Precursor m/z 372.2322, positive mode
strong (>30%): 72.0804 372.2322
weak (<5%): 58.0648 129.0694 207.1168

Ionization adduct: [M+H]+. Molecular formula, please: C26H29NO. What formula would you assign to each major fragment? 72.0804 C4H10N+. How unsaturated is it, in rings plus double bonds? 13. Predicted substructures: tertiary amine; benzene ring. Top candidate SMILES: CCC(=C(c1ccccc1)c1ccc(OCCN(C)C)cc1)c1ccccc1. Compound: tamoxifen. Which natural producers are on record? Streptomyces nigra, Aspergillus sclerotiorum. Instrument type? Orbitrap ID-X. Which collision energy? 20% (normalized).
